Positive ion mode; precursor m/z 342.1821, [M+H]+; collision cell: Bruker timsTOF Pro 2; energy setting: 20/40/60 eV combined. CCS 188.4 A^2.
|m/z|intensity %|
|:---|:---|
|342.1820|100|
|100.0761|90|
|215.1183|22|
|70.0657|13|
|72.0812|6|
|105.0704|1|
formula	C19H23N3O3
smiles	c1(NC(=O)C2CN(C)CCO2)cccnc1Oc1cccc(C)c1C
name	N-[2-(2,3-dimethylphenoxy)pyridin-3-yl]-4-methylmorpholine-2-carboxamide
